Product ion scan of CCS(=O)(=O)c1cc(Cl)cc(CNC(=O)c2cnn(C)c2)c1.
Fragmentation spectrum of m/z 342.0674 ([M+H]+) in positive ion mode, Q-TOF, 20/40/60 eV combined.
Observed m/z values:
77.039 0.02 C6H5+ | 82.030 0.04 | 83.061 0.22 C4H7N2+ | 89.039 0.17 C7H5+ | 108.056 0.02 C5H6N3+ | 109.040 0.34 C5H5N2O+ | 113.015 0.03 C6H6Cl+ | 124.008 0.16 | 125.015 0.23 C7H6Cl+ | 141.010 0.09 | 142.972 0.04 C6H4ClS+ | 154.009 0.02 | 188.978 0.24 C7H6ClO2S+ | 217.009 0.57 C9H10ClO2S+ | 299.064 0.03 | 342.068 1.00 C14H17ClN3O3S+
